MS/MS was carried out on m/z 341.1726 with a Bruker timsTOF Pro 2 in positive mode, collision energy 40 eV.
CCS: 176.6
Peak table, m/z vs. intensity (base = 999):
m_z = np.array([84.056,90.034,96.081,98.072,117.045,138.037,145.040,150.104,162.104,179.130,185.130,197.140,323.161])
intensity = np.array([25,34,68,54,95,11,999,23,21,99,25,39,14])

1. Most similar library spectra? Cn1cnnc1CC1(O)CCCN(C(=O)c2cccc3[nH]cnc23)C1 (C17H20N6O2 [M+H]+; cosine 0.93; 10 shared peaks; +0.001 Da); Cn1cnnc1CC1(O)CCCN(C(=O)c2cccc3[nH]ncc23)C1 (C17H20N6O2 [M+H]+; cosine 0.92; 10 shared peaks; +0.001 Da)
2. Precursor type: [M+H]+
3. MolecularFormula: C17H20N6O2
4. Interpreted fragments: 179.130 C9H15N4+, 145.040 C8H5N2O+, 117.045 C7H5N2+
5. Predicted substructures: amide, alcohol, benzene ring, piperidine, pyrazole
6. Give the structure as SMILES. Cn1cnnc1CC1(O)CCCN(C(=O)c2cccc3cn[nH]c23)C1
